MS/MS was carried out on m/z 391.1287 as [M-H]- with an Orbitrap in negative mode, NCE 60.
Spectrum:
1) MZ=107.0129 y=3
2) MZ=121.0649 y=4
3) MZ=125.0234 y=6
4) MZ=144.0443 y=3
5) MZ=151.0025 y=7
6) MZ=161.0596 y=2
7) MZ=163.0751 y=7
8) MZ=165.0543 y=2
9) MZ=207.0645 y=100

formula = C22H20N2O5
smiles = CC1(C)CC(=O)c2c(O)cc(OCC(=O)Nc3cccc4ncccc34)cc2O1
